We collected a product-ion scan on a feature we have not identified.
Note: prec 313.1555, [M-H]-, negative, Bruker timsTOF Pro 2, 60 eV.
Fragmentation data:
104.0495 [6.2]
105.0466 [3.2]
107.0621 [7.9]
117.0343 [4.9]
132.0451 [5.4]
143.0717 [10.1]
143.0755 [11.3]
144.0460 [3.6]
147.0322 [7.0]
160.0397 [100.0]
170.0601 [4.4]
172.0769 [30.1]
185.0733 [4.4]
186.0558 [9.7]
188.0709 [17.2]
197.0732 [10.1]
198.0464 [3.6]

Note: [M-H]- assumed; M = 313.1555 + 1.0073 = 314.1628 Da.
Filtering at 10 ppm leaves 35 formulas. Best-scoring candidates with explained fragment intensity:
C18H22N2O3 -0.8 ppm, 98%
C11H22N8OS -3.0 ppm, 96%
C14H18N8O +7.7 ppm, 94%
Top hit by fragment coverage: C18H22N2O3 [-0.8 ppm, RDBE 9]
Consistent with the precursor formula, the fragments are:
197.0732 C12H9N2O-, loss of C6H12O2
186.0558 C11H8NO2-, loss of C7H13NO
185.0733 C11H9N2O-, loss of C7H12O2
117.0343 C8H5O-, loss of C10H16N2O2
107.0621 C6H7N2-, loss of C12H14O3
105.0466 C6H5N2-, loss of C12H16O3
Substructures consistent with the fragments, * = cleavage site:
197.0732 *c1noc(-c2cc3c(cc2*)CCCC3)n1
Note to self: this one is COC1(c2noc(-c3cc4c(cc3O)CCCC4)n2)CCCC1, C18H22N2O3.
